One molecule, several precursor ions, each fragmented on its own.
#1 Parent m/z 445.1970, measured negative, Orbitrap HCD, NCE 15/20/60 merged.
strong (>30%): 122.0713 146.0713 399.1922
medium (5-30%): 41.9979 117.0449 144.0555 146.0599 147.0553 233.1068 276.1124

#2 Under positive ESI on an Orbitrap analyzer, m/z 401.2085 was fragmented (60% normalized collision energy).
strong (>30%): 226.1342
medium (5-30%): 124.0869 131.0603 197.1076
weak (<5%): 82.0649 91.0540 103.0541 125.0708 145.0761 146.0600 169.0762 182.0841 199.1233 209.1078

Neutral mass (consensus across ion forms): 400.1988 from 445.1970 as [M+HCOO]-; 400.2012 from 401.2085 as [M+H]+
Candidate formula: C23H24N6O
Label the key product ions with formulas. from the [M+HCOO]- precursor, 399.1922 C23H23N6O-, 146.0713 C8H8N3-, 144.0555 C8H6N3-, 122.0713 C6H8N3-, 117.0449 C7H5N2-
Propose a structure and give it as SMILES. Cc1cc(C)nc(NC(Cc2ccccc2)C(=O)NCc2nc3ccccc3[nH]2)n1
